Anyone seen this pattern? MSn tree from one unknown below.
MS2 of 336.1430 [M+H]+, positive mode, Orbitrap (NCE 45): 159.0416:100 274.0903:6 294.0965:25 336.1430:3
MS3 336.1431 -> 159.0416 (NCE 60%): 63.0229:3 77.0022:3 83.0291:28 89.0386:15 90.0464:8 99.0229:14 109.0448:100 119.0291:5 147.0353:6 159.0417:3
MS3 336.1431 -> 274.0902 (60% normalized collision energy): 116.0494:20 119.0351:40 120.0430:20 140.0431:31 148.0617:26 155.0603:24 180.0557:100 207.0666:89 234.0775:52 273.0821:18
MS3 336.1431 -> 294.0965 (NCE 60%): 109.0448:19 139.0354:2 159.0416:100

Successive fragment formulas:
C16H17F3N5+ -(C8H11N5)-> C8H6F3+
C16H17F3N5+ -(C3H7F)-> C13H10F2N5+
C16H17F3N5+ -(C3H6)-> C13H11F3N5+
Question: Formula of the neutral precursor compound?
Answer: C16H16F3N5
Question: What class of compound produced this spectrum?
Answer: Imidazopyrimidines / Purines and purine derivatives
Question: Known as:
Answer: Longdaysin
Question: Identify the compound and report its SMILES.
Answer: n1cnc2c(ncn2C(C)C)c1NCc1cccc(C(F)(F)F)c1
